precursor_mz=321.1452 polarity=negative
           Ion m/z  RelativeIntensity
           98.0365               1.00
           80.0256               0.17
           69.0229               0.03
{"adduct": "[M-H]-", "formula": "C17H18N6O", "rdbe": "12", "groups": "amide; benzene ring; pyridine", "smiles": "Cc1ccc(CC(NC(=O)Cn2cnnn2)c2ccccn2)cc1", "name": "N-[2-(4-methylphenyl)-1-(pyridin-2-yl)ethyl]-2-(1H-1,2,3,4-tetrazol-1-yl)acetamide", "instrument": "Bruker timsTOF Pro 2", "collision_energy": "40 eV", "ccs": "179.0"}
